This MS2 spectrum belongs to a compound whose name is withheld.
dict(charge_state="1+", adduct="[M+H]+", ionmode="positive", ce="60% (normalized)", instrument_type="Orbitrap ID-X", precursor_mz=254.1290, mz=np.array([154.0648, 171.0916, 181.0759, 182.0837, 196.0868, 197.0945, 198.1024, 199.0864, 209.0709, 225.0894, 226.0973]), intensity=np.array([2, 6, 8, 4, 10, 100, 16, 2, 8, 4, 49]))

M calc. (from [M+H]+): 254.1290 - 1.0073 = 253.1217 Da
The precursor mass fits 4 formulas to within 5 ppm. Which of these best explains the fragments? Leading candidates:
C7H17ClFN7 -0.3 ppm, 30%
C15H15N3O +0.8 ppm, 100%
C7H19N5O3S +3.4 ppm, 0%
C12H16FN3O2 -3.7 ppm, 0%
Result: C15H15N3O explains the most MS/MS signal at +0.8 ppm, RDBE 10.
Identify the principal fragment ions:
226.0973 C13H12N3O+, loss of ethylene (C2H4)
198.1024 C12H12N3+, loss of C3H4O
197.0945 C12H11N3+, loss of C3H5O
196.0868 C12H10N3+, loss of C3H6O
181.0759 C12H9N2+, loss of C3H7NO
Everything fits Ethacridine, C15H15N3O, SMILES CCOc1ccc2nc3cc(N)ccc3c(N)c2c1.
Compound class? Organoheterocyclic compounds > Quinolines and derivatives > Benzoquinolines
